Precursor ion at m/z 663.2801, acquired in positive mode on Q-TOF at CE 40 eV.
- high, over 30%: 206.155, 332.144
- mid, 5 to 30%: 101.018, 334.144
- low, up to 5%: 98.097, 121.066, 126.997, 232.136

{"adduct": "[2M+H]+", "formula": "C17H21N3O2S", "smiles": "c1cnc(NC(=O)N2CCCCCC2c2ccc(OC)cc2)s1"}
